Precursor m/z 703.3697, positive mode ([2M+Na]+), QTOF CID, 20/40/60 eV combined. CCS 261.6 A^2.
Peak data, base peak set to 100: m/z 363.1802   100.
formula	C19H24N4O2
